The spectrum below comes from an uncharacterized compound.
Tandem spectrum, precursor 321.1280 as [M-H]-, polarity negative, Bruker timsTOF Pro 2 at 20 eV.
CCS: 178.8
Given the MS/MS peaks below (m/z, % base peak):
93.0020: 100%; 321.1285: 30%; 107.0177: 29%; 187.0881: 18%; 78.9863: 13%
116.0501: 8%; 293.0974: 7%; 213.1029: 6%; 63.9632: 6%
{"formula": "C16H22N2O3S", "smiles": "CCS(=O)(=O)CC(C)NC(=O)CCn1ccc2ccccc21"}
